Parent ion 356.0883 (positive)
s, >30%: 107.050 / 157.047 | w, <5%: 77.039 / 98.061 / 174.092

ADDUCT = [M+H]+
NEUTRAL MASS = 355.0802
FORMULA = C15H15F2N3O3S
FRAGMENTS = 98.061 C5H8NO+
SMILES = O=C1CCCN1Cc1nnc(SCc2ccc(OC(F)F)cc2)o1
INSTRUMENT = Bruker timsTOF Pro 2
COLLISION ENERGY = 40 eV
CCS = 176.5
